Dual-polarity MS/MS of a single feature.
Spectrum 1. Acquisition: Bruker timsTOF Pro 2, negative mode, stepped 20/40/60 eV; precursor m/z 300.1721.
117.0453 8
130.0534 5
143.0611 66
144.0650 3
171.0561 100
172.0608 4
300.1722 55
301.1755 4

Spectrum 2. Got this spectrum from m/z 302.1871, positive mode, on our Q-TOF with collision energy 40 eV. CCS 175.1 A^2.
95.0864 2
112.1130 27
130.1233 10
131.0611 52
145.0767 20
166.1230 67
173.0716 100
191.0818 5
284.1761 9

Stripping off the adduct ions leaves 301.1794 from 300.1721 as [M-H]-, 301.1798 from 302.1871 as [M+H]+.
{"formula": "C17H23N3O2", "fragments": "from the [M+H]+ precursor, 173.0716 C10H9N2O+, 166.1230 C10H16NO+, 145.0767 C9H9N2+, 131.0611 C8H7N2+, 112.1130 C7H14N+", "smiles": "O=C(CCc1nc2ccccc2[nH]1)N1CCCCCC1CO"}
